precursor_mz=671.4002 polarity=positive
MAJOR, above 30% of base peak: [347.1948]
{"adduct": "[2M+Na]+", "formula": "C17H28N2O4", "fragments": "347.1948 C17H28N2NaO4+", "instrument": "Bruker timsTOF Pro 2", "collision_energy": "40 eV", "ccs": "249.8"}
